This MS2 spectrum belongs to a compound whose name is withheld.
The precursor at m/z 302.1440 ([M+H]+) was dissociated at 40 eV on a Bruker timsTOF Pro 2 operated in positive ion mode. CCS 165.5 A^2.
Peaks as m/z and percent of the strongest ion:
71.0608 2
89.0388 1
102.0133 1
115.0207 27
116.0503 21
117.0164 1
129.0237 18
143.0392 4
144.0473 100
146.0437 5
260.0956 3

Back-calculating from [M+H]+, 302.1440 - 1.0073 yields a neutral mass of 301.1367 Da.
The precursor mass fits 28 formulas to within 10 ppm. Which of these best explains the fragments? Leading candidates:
C12H20FN5OS -1.8 ppm, 94%
C9H18F3N5O3 +1.8 ppm, 85%
C15H19N5S +2.0 ppm, 94%
C12H23N5S2 -9.2 ppm, 83%
Candidate C15H19N5S preferred (+2.0 ppm, RDBE 9); candidates such as C12H20FN5OS achieve the same coverage only with more heteroatom kinds.
Annotated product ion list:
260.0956 C12H14N5S+, loss of propene (C3H6)
144.0473 C4H8N4S+, loss of C11H12N
143.0392 C4H7N4S+, loss of C11H13N
116.0503 C8H6N+, loss of C7H14N4S
Matched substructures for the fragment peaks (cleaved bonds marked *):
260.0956 *n1c(SCc2ccccc2C#N)nnc1N(C)C
144.0473 *Sc1nnc(N(C)C)n1*
143.0392 *Sc1nnc(N(C)C)n1*
116.0503 *Cc1ccccc1C#N
So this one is 2-({[5-(dimethylamino)-4-(propan-2-yl)-4H-1,2,4-triazol-3-yl]sulfanyl}methyl)benzonitrile, C15H19N5S, with SMILES CC(C)n1c(SCc2ccccc2C#N)nnc1N(C)C.
